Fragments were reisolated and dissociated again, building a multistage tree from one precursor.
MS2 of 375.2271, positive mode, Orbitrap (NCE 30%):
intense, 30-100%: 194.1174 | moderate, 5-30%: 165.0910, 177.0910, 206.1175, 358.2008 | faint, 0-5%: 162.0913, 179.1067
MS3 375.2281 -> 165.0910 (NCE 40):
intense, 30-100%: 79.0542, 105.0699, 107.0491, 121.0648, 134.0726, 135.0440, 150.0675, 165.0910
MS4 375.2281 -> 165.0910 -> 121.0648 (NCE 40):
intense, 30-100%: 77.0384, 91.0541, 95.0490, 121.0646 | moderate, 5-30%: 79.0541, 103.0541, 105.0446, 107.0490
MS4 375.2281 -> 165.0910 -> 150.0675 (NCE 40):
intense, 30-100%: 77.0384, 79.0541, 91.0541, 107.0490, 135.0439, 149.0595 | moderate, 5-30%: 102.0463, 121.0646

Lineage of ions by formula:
C21H31N2O4+ -(C11H18N2O2)-> C10H13O2+ -(C2H4O)-> C8H9O+
C21H31N2O4+ -(C11H18N2O2)-> C10H13O2+ -(CH3)-> C9H10O2+
What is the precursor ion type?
[M+H]+
Provide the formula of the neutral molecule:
C21H30N2O4
Proposed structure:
COc1cc(CCN)c(Cc2cc(OC)c(OC)cc2CCN)cc1OC
